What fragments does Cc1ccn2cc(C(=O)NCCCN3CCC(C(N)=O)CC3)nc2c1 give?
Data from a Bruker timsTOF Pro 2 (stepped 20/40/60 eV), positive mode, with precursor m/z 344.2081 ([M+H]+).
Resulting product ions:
-----
(159.0558,100) <C9H7N2O+>
(344.2088,68) <C18H26N5O2+>
(216.1137,44) <C12H14N3O+>
(188.0821,23) <C10H10N3O+>
(131.0608,11) <C8H7N2+>
(158.0719,11) <C9H8N3+>
(104.0502,3) <C7H6N+>
-----
